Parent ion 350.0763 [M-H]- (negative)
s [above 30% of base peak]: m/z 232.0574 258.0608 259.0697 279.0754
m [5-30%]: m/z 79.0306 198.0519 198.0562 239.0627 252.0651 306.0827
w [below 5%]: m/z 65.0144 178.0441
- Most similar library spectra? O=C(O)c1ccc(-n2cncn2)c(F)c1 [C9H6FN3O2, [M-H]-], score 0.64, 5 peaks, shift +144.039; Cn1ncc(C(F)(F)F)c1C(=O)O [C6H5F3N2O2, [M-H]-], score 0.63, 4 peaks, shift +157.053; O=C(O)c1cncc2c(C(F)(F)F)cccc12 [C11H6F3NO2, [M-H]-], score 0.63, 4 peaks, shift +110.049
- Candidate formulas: C16H12F3N3O3 (+1.4 ppm), C13H17Cl2F2N5 (+1.9 ppm), C14H17F3NO4P (-3.3 ppm), C17H19FNO2PS (-6.4 ppm), C18H19ClFNOS (-6.9 ppm); 106 CHNOPSFCl formulas within 10 ppm
- Which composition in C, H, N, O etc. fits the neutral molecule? C16H12F3N3O3
- Connectivity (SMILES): O=C(O)c1cnc(C(=O)N2CCc3cc(C(F)(F)F)ccc3C2)cn1
- Compound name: 5-[6-(trifluoromethyl)-1,2,3,4-tetrahydroisoquinoline-2-carbonyl]pyrazine-2-carboxylic acid
- Which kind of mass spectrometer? Bruker timsTOF Pro 2
- Energy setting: 40 eV
- CCS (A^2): 188.1
